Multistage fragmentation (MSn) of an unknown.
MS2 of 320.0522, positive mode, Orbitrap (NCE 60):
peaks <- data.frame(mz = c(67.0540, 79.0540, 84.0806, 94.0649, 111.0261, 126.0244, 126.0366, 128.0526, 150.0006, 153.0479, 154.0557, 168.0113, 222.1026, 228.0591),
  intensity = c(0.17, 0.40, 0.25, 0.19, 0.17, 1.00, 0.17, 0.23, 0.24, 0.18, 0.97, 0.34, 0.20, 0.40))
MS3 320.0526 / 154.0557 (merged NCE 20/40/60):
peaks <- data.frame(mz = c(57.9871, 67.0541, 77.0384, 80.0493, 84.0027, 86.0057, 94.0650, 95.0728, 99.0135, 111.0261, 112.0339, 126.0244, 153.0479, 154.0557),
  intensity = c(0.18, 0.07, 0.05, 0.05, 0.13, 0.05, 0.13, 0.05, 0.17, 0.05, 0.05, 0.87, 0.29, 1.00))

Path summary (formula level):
C14H14N3O2S2+, minus C7H4NO2S gives C7H10N2S+
How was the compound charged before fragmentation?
[M+H]+
Which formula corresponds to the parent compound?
C14H13N3O2S2
Output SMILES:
O=S1(=O)N=C(Nc2nc3c(s2)CCCC3)c2ccccc21
